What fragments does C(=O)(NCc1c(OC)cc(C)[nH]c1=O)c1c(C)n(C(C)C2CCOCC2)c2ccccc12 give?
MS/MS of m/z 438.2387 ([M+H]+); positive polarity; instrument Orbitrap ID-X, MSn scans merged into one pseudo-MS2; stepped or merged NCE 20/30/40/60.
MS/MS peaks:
strong (>30%): 158.0600 94.0651 152.0705 130.0651 103.0542
medium (5-30%): 270.1490 95.0855 95.0491 77.0385 140.0705 122.0600 42.0339 55.0542 93.0573 53.0386 80.0494
